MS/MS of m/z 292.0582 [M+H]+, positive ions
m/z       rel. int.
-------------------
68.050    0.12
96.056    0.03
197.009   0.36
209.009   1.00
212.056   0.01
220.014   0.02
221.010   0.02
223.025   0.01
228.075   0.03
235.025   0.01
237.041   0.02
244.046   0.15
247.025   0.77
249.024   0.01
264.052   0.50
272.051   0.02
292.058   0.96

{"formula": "C10H9ClF3N5", "precursor_ion": "C10H10ClF3N5+", "fragments": "209.009 C7H5ClF3N2+, 197.009 C6H5ClF3N2+, 96.056 C4H6N3+", "groups": "pyridine; trifluoromethyl; aryl chloride", "smiles": "c1[nH]nnc1CCNc1ncc(C(F)(F)F)cc1Cl", "instrument": "Bruker timsTOF Pro 2", "collision_energy": "20 eV", "ccs": "158.2"}
